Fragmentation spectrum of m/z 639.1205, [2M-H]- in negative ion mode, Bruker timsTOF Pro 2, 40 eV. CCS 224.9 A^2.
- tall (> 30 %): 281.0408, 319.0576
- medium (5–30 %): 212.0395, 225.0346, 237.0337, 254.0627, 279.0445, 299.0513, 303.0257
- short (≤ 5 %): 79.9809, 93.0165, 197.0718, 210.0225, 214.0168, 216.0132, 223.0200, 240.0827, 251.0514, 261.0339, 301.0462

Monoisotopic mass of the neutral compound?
320.0642
Neutral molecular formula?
C12H14F2N2O4S
The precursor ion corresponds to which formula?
C24H27F4N4O8S2-
What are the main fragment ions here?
303.0257 C11H9F2N2O4S-; 261.0339 C12H9N2O3S-; 93.0165 C3H3F2O-
Best-matching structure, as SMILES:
N1(C(=O)c2cccc(S(N)(=O)=O)c2C)CC(O)(C(F)F)C1
